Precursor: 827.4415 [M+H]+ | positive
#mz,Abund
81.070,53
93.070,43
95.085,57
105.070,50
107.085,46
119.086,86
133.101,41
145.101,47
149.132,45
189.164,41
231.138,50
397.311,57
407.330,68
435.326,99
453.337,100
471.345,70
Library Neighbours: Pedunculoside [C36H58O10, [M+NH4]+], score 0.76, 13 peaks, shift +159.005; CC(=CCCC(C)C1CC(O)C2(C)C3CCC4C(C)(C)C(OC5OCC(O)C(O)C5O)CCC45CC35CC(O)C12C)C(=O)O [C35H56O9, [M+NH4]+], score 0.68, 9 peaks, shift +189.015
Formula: C42H66O16
Fragments: 471.345 C30H47O4+; 453.337 C30H45O3+; 435.326 C30H43O2+; 407.330 C29H43O+; 397.311 C27H41O2+; 119.086 C9H11+; 95.085 C7H11+; 81.070 C6H9+
Rdbe: 10
Class: Prenol lipids / Terpene glycosides
Groups: carboxylic acid; ester; alcohol; glycoside
Name: Hexopyranose, 1-O-[(3beta,5xi,9xi)-3-(hexopyranuronosyloxy)-23,24-dihydroxy-28-oxoolean-12-en-28-yl]-
Smiles: CC1(C)CCC2(C(=O)OC3OC(CO)C(O)C(O)C3O)CCC3(C)C(=CCC4C5(C)CCC(OC6OC(C(=O)O)C(O)C(O)C6O)C(CO)(CO)C5CCC43C)C2C1
Instrument: Orbitrap ID-X, MSn scans merged into one pseudo-MS2
Collision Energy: stepped or merged NCE 15/20/40/60
